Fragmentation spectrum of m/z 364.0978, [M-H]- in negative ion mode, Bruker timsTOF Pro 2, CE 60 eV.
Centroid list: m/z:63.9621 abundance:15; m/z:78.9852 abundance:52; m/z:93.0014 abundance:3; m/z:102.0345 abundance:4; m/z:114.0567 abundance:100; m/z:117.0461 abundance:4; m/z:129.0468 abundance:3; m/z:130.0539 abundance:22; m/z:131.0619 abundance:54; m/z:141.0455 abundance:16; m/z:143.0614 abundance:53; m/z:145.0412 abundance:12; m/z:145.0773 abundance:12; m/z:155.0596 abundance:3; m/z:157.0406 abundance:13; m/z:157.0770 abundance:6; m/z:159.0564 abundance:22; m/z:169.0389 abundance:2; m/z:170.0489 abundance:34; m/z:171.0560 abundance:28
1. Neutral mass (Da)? 365.1045
2. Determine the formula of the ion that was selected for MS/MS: C16H18N3O5S-
3. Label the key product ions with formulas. 143.0614 C9H7N2-; 131.0619 C8H7N2-; 114.0567 C5H8NO2-
4. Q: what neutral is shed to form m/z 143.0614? C7H11NO5S
5. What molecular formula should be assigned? C16H19N3O5S
6. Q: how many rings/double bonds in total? 9
7. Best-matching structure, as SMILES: CS(=O)(=O)Cc1nc2ccccc2n1CC(=O)N1CCCC1C(=O)O
